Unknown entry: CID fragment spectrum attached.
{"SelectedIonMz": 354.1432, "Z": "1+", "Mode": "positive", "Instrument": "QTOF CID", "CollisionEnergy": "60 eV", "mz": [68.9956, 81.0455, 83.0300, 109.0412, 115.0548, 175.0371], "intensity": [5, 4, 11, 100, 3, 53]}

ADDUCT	[M+H]+
FORMULA	C17H18F3N3O2
SMILES	Cc1c[nH]nc1C(=O)NCC1(c2cccc(OC(F)(F)F)c2)CCC1
